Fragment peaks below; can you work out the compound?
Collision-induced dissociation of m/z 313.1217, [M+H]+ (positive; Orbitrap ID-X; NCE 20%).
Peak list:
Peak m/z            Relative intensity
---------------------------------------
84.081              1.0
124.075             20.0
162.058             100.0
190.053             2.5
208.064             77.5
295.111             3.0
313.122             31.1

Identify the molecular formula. C14H20N2O4S. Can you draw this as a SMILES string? COc1ccccc1NC(=O)C1CCCN(S(C)(=O)=O)C1.
